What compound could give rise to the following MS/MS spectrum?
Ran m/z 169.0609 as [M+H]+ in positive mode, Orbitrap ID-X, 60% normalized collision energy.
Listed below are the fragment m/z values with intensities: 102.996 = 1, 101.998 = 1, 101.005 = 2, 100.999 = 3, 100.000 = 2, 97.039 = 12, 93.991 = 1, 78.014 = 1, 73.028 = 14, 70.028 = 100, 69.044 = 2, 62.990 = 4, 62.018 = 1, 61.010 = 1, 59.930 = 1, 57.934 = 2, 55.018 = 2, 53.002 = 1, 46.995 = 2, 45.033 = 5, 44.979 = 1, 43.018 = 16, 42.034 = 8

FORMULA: C7H8N2O3
SMILES: O=C(O)CCn1cnccc1=O
